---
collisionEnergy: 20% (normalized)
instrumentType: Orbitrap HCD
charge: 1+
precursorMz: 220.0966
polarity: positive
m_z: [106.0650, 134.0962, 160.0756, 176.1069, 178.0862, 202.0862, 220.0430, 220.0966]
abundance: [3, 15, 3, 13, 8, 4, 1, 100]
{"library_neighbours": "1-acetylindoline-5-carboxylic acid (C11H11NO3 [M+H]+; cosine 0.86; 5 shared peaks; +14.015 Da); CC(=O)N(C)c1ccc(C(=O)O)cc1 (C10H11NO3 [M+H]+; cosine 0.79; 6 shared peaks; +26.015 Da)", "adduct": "[M+H]+", "formula": "C12H13NO3", "fragments": "178.0862 C10H12NO2+, 176.1069 C11H14NO+, 134.0962 C9H12N+", "name": "1-acetyl-1,2,3,4-tetrahydroquinoline-6-carboxylic acid", "smiles": "CC(=O)N1CCCc2cc(C(=O)O)ccc21"}
